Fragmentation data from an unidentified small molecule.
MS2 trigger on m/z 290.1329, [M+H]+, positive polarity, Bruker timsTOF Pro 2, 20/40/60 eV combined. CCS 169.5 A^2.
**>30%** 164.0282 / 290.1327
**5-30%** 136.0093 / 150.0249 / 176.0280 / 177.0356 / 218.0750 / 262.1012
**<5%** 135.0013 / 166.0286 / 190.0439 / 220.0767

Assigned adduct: [M+H]+. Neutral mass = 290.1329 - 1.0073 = 289.1256 Da.
My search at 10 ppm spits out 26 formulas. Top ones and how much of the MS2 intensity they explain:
C9H18F3N3O4 +2.4 ppm, 73%
C15H19N3OS +2.6 ppm, 96%
C12H17F2N3O3 +6.3 ppm, 64%
C8H16FN9S +7.9 ppm, 77%
best_formula=C15H19N3OS ppm_error=+2.6 rdbe=8
The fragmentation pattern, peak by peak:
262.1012 C13H16N3OS+, loss of ethylene (C2H4)
218.0750 C11H12N3S+, loss of C4H8O
190.0439 C9H8N3S+, loss of C6H12O
176.0280 C8H6N3S+, loss of C7H14O
164.0282 C7H6N3S+, loss of C8H14O
136.0093 C6H4N2S+, loss of C9H16NO
Product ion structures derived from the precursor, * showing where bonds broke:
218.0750 *C1CCN(c2ncnc3sccc23)CC1
136.0093 *c1ncnc2sccc12
These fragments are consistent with 4-cyclobutoxy-1-{thieno[2,3-d]pyrimidin-4-yl}piperidine, C15H19N3OS (c1nc(N2CCC(OC3CCC3)CC2)c2ccsc2n1).
